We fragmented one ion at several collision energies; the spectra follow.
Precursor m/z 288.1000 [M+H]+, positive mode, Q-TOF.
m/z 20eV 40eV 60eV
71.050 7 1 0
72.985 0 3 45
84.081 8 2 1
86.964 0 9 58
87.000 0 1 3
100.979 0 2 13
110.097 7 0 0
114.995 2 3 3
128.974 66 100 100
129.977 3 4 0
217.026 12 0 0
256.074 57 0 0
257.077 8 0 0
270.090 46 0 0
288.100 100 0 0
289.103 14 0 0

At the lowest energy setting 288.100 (C13H19ClNO4+) is the base peak; at the highest, 128.974 (C5H2ClO2+) is.
- Which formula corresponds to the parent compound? C13H18ClNO4
- Top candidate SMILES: COCC1CN(C(=O)c2ccoc2Cl)CC(C)(C)O1
